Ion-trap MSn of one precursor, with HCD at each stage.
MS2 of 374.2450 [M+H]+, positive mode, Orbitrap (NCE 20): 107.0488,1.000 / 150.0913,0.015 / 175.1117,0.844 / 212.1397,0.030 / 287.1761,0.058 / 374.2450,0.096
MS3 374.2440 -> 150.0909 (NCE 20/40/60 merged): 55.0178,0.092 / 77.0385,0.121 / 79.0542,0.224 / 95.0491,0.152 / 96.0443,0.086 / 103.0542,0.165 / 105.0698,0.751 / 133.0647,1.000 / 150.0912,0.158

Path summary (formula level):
C21H32N3O3+ -(C12H20N2O2)-> C9H12NO+
Formula: C21H31N3O3
Smiles: O=C(NCc1ccc(OC2CCCC2)cc1)N1CCC(N2CCOCC2)C1
